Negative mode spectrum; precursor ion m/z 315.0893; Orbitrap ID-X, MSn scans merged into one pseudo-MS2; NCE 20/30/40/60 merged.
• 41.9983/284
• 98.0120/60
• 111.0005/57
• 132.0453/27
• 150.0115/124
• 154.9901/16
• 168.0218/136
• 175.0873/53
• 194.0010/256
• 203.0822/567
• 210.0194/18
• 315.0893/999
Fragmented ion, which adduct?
[M-H]-
Possible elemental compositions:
C10H13F5N4O2 (+2.2 ppm), C17H17ClN2O2 (-4.0 ppm), C8H19ClFN6O2P (-4.4 ppm); 33 CHNOPSFCl formulas within 5 ppm
Formula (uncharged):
C17H17ClN2O2
What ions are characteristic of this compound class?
41.9983 = cyanate
Top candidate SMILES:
CC(NC(=O)CNC(=O)c1cccc(Cl)c1)c1ccccc1
